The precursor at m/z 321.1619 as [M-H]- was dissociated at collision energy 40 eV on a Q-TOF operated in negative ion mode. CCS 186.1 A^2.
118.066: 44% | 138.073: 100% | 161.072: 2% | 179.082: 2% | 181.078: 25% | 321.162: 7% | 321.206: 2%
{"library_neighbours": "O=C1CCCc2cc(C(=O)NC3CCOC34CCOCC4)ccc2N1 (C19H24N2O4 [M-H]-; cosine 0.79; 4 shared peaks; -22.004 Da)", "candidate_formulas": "C17H23FN2O3 (-0.3 ppm), C12H24ClFN6O (+2.4 ppm), C11H24FN6O2P (+2.9 ppm), C14H24F2N2O4 (-3.8 ppm), C15H28FO4P (-5.4 ppm); 27 CHNOPSFCl formulas within 10 ppm", "formula": "C17H23FN2O3", "name": "2-{1-[4-(dimethylamino)-2-fluorobenzamido]cyclohexyl}acetic acid", "smiles": "CN(C)c1ccc(C(=O)NC2(CC(=O)O)CCCCC2)c(F)c1"}
